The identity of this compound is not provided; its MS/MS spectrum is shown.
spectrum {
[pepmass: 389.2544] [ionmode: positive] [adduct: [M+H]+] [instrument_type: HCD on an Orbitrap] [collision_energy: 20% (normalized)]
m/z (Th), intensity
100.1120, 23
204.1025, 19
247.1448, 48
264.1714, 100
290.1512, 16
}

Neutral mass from [M+H]+: 389.2544 - 1.0073 = 388.2471 Da.
Only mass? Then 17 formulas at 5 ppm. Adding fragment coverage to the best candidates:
C21H32N4O3 -0.8 ppm, 100%
C14H32N10OS -2.6 ppm, 100%
C16H35F3N4OS -3.2 ppm, 100%
C18H33FN4O4 -3.8 ppm, 100%
Tie-break: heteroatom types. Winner C21H32N4O3 (-0.8 ppm, RDBE 8); runner-up C14H32N10OS needs more element kinds.
How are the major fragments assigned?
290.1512 C15H20N3O3+, loss of C6H13N
264.1714 C14H22N3O2+, loss of C7H11NO
247.1448 C14H19N2O2+, loss of C7H14N2O
204.1025 C12H14NO2+, loss of C9H19N3O
100.1120 C6H14N+, loss of C15H19N3O3
Give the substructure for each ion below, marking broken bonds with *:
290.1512 *C(=O)NCCNC(=O)c1ccc(NC(=O)C(C)(C)C)cc1
264.1714 *NCCNC(=O)c1ccc(NC(=O)C(C)(C)C)cc1
247.1448 *CCNC(=O)c1ccc(NC(=O)C(C)(C)C)cc1
204.1025 *C(=O)c1ccc(NC(=O)C(C)(C)C)cc1
Our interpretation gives N-(2-(3-cyclohexylureido)ethyl)-4-pivalamidobenzamide (C21H32N4O3): CC(C)(C)C(=O)Nc1ccc(C(=O)NCCNC(=O)NC2CCCCC2)cc1
